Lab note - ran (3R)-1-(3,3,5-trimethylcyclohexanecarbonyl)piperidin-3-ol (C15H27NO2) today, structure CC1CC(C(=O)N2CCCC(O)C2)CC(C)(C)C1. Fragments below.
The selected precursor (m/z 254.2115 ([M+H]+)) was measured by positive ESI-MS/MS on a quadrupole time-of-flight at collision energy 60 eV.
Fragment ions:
[[69.070,12.9](C5H9+) [77.038,3.5](C6H5+) [81.070,2.4](C6H9+) [82.029,2.2](C4H4NO+) [82.065,11.4](C5H8N+) [83.086,36.2](C6H11+) [84.081,100.0](C5H10N+) [91.055,5.9](C7H7+) [102.092,2.9](C5H12NO+) [123.116,2.2](C9H15+)]
